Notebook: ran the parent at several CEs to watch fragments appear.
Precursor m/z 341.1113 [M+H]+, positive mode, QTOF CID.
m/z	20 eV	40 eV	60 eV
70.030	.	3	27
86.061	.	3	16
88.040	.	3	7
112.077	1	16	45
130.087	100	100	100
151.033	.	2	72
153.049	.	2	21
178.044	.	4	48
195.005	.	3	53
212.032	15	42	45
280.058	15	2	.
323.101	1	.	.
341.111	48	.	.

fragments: 280.058 C12H14N3OS2+, 212.032 C8H10N3S2+, 195.005 C8H7N2S2+, 178.044 C8H8N3S+, 130.087 C6H12NO2+, 112.077 C6H10NO+, 86.061 C4H8NO+, 70.030 C3H4NO+
formula: C14H20N4O2S2
smiles: Cc1sc2nc(SCCCC(=O)NCCO)nc(N)c2c1C
